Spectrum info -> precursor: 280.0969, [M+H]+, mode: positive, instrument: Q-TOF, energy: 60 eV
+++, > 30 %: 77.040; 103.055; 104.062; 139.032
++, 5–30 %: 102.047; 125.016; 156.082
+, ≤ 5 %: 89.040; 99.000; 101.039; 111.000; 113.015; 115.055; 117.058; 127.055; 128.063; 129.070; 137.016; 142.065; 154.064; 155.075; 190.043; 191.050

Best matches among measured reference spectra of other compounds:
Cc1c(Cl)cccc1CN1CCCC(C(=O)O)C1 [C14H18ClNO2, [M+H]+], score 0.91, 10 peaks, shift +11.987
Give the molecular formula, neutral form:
C12H14ClN5O
Class-specific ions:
125.016 = chlorobenzyl; 77.040 = phenyl
Which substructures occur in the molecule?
urea, benzene ring, aryl chloride
Tentative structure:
Cc1cc(Cl)ccc1Cn1cc(CNC(N)=O)nn1
